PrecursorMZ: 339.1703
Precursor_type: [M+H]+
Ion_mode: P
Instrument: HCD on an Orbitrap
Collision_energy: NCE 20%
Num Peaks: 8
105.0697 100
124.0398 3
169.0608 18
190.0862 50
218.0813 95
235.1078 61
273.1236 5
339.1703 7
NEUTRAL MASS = 338.1630
PRECURSOR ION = C20H23N2O3+
FRAGMENTS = 235.1078 C12H15N2O3+, 218.0813 C12H12NO3+, 105.0697 C8H9+
FORMULA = C20H22N2O3
RDBE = 11
GROUPS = amide; imide; benzene ring
SMILES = CC(NC(=O)C(C)N1C(=O)C2C3C=CC(C3)C2C1=O)c1ccccc1
